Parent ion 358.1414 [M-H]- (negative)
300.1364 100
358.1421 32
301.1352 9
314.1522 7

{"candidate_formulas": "C18H21N3O5 (+1.5 ppm), C9H20F3N9OS (+6.4 ppm), C17H22N5O2P (-6.8 ppm), C21H23F2NS (-9.1 ppm); 70 CHNOPSFCl formulas within 10 ppm", "formula": "C18H21N3O5", "rdbe": "10", "smiles": "Cc1cc(C(=O)Nc2cccc(OCC(=O)O)c2)n(C2CCOCC2)n1", "instrument": "Bruker timsTOF Pro 2", "collision_energy": "20 eV", "ccs": "188.4"}
